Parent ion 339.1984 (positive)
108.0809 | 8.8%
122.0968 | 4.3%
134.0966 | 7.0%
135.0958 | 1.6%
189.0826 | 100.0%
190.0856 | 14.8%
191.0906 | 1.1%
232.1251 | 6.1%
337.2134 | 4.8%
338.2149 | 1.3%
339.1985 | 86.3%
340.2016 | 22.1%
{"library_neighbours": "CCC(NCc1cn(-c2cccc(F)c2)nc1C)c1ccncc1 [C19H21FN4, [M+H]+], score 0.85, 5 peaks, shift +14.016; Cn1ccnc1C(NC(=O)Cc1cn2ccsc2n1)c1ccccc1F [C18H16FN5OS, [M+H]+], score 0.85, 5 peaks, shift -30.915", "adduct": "[M+H]+", "neutral_mass": "338.1907", "candidate_formulas": "C19H30O3S (-1.3 ppm), C20H23FN4 (+1.3 ppm), C12H27FN6O2S (+3.3 ppm); 32 CHNOPSFCl formulas within 10 ppm", "formula": "C20H23FN4", "smiles": "CCc1cnccc1C(C)NCc1cn(-c2cccc(F)c2)nc1C", "instrument": "Bruker timsTOF Pro 2", "collision_energy": "20 eV", "ccs": "176.2"}
